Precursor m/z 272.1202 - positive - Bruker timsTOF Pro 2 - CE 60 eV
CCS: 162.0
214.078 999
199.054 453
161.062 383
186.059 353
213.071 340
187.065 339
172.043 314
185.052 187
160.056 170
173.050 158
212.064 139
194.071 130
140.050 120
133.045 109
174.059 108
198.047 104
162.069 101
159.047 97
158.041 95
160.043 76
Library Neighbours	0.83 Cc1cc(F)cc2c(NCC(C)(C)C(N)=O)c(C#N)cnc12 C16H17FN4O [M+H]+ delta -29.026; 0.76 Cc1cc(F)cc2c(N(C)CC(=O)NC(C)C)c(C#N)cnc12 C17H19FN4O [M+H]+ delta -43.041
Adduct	[M+H]+
Formula	C15H14FN3O
Fragments	214.078 C12H9FN3+, 187.065 C11H8FN2+, 186.059 C11H7FN2+
Groups	alcohol; nitrile; benzene ring; pyridine; pyrrolidine; aryl fluoride
Smiles	Cc1cc(F)cc2c(N3CCC(O)C3)c(C#N)cnc12
